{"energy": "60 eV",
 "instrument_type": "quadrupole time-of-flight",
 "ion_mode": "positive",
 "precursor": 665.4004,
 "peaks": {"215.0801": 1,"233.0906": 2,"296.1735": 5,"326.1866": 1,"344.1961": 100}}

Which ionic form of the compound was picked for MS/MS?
[2M+Na]+
Best-fit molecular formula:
C17H27N3O3
Please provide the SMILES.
CCn1ccnc1C1OCCC1C(=O)N(C)CC1(O)CCCC1
